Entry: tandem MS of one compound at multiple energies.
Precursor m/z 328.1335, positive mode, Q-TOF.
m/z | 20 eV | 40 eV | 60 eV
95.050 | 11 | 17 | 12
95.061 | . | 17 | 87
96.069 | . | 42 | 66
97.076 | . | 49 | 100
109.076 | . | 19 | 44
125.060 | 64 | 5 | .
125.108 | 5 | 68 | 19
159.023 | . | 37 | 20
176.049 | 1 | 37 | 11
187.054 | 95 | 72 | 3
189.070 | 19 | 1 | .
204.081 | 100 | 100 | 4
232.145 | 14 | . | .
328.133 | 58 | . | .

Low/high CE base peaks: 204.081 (C7H14N3O2S+) / 97.076 (C5H9N2+).
Q: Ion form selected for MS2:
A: [M+H]+
Q: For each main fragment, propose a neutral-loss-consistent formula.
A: 204.081 C7H14N3O2S+; 189.070 C7H13N2O2S+; 187.054 C7H11N2O2S+; 159.023 C5H7N2O2S+; 125.108 C7H13N2+; 125.060 C7H9O2+; 109.076 C6H9N2+; 97.076 C5H9N2+
Q: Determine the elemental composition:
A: C14H21N3O4S
Q: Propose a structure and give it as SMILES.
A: CCn1nc(C)c(S(=O)(=O)NC(COC)c2ccco2)c1C
